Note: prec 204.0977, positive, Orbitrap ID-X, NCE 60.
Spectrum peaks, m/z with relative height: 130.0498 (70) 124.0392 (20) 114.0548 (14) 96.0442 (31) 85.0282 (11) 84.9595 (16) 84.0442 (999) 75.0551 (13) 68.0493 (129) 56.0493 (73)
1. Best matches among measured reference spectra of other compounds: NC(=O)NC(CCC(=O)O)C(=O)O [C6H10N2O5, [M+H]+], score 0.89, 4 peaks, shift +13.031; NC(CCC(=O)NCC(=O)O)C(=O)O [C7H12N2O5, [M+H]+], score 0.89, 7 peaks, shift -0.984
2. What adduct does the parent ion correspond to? [M+H]+
3. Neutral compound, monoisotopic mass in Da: 203.0906
4. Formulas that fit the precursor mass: C7H13N3O4 (-0.9 ppm)
5. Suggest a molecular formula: C7H13N3O4
6. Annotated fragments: 130.0498 C5H8NO3+, 96.0442 C5H6NO+, 84.0442 C4H6NO+, 68.0493 C4H6N+, 56.0493 C3H6N+
7. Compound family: Organic acids and derivatives > Carboxylic acids and derivatives > Amino acids, peptides, and analogues
8. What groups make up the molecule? carboxylic acid; amide; primary amine
9. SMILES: NCC(=O)NC(CCC(N)=O)C(=O)O
10. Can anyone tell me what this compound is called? Glycyl-l-glutamine
